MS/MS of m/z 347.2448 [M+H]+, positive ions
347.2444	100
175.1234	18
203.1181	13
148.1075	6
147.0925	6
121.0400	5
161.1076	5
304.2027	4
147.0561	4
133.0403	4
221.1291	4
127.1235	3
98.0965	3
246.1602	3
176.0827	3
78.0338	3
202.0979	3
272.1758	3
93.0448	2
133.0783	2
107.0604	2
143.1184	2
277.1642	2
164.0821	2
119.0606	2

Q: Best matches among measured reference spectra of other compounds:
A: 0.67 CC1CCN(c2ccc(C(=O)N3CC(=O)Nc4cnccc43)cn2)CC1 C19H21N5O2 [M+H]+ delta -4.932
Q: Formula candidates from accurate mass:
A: C19H30N4O2 (+1.9 ppm), C18H35ClN2O2 (-3.4 ppm), C19H35FO2S (+9.7 ppm); 18 CHNOPSFCl formulas within 10 ppm
Q: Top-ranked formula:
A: C19H30N4O2
Q: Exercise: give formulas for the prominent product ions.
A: 304.2027 C17H26N3O2+, 203.1181 C12H15N2O+, 175.1234 C11H15N2+, 161.1076 C10H13N2+, 147.0925 C9H11N2+, 147.0561 C8H7N2O+, 133.0403 C7H5N2O+, 121.0400 C6H5N2O+
Q: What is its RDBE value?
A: 7
Q: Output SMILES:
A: CC(O)CN1CCN(C(=O)c2ccnc(N3CCCCC3C)c2)CC1
Q: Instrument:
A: Bruker timsTOF Pro 2
Q: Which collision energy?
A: 20/40/60 eV combined
Q: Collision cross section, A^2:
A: 197.3
